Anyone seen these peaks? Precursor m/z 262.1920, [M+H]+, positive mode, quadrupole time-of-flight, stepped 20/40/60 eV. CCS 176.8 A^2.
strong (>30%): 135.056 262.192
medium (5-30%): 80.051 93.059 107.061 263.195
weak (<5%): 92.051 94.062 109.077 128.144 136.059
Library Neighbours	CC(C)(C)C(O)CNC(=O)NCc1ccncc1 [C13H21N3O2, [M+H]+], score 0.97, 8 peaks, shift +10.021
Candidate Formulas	C12H24FN3O2 (-2.0 ppm), C15H23N3O (+2.3 ppm), C8H20FN9 (+8.2 ppm); 5 CHNOPSFCl formulas within 10 ppm
Formula	C15H23N3O
Smiles	O=C(NCCCC1CCCC1)NCc1ccncc1
